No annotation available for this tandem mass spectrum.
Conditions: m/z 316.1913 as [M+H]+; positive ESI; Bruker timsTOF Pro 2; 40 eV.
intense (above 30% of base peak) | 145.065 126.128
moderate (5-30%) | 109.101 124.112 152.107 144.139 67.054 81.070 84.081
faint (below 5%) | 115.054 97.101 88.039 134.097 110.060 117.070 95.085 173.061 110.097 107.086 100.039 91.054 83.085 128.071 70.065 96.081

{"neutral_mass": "315.1834", "precursor_ion": "C19H26NO3+", "fragments": "145.065 C10H9O+, 126.128 C8H16N+, 109.101 C8H13+", "formula": "C19H25NO3", "rdbe": "8", "groups": "amide; alcohol; benzene ring; furan", "smiles": "Cc1ccc2c(CC(=O)N3CCC(O)CC(C)(C)C3)coc2c1"}
